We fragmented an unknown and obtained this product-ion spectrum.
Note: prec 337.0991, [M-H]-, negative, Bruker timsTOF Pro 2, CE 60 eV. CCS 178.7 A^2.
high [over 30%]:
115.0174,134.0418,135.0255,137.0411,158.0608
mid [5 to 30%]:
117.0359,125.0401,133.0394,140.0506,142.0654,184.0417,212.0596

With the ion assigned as [M-H]-, the free molecule has mass 337.0991 + 1.0073 = 338.1064.
Accurate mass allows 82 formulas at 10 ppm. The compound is C19H15FN2O3 (-0.9 ppm, 13 rings plus double bonds).
Reading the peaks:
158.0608 C10H8NO-, loss of C9H6FNO2
140.0506 C10H6N-, loss of C9H8FNO3
137.0411 C8H6FO-, loss of C11H8N2O2
135.0255 C8H4FO-, loss of C11H10N2O2
134.0418 C8H5FN-, loss of C11H9NO3
125.0401 C10H5-, loss of C9H9FN2O3
115.0174 C8H3O-, loss of C11H11FN2O2
Annotated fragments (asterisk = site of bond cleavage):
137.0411 *c1cc2cc(F)ccc2o1
135.0255 *c1cc2cc(F)ccc2o1
115.0174 *c1ccc2oc(*)cc2c1
Spectrum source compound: NC(=O)C1Cc2ccccc2CN1C(=O)c1cc2cc(F)ccc2o1, C19H15FN2O3.
